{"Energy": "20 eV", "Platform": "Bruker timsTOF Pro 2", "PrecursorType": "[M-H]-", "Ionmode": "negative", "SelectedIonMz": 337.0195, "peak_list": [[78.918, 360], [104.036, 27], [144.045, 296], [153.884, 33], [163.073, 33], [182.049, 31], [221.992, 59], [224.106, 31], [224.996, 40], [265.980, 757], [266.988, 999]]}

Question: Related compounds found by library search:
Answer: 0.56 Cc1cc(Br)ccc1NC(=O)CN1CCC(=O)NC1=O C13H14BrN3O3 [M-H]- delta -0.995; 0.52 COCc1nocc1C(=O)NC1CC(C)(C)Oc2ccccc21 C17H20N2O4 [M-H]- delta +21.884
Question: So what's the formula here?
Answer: C14H15BrN2O3
Question: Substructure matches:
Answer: amide; alcohol; benzene ring; aryl bromide
Question: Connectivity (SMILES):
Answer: Cc1nocc1C(=O)NC(C)(CO)c1cccc(Br)c1
